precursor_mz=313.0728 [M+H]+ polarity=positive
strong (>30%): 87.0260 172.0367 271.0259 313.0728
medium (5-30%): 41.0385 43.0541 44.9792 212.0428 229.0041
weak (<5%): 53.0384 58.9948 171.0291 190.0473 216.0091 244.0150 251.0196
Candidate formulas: C13H11F3N4S (-0.4 ppm), C12H14Cl2N6 (-0.6 ppm), C12H15F3O4S (+3.9 ppm), C9H15Cl2FN6O (-4.2 ppm), C10H17F5OS2 (+4.6 ppm); 39 CHNOPSFCl formulas within 5 ppm
Deduce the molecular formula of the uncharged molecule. C13H11F3N4S
Contained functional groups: benzene ring, trifluoromethyl
Structure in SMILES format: CCCc1nn2c(-c3cccc(C(F)(F)F)c3)nnc2s1
Which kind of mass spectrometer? Orbitrap ID-X
Collision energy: NCE 45%
